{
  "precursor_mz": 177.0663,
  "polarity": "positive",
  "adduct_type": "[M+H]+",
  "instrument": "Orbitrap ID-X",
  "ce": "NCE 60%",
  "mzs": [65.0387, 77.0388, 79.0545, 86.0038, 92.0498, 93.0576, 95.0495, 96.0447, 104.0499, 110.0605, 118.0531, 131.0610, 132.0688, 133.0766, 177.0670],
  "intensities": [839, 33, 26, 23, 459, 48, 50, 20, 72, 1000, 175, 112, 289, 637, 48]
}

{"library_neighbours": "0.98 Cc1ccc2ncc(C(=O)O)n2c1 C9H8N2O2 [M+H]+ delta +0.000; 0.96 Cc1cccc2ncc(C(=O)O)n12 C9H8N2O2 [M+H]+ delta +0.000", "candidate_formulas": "C9H8N2O2 (+2.5 ppm), C6H9FN2O3 (-4.0 ppm)", "formula": "C9H8N2O2", "fragments": "133.0766 C8H9N2+, 132.0688 C8H8N2+, 131.0610 C8H7N2+, 118.0531 C7H6N2+", "neutral_losses": "CO2 (carbon dioxide) to 133.0766; CH2O2 (formic acid (or H2O + CO)) to 131.0610", "groups": "carboxylic acid, pyridine, imidazole", "smiles": "Cc1ccn2c(C(=O)O)cnc2c1"}
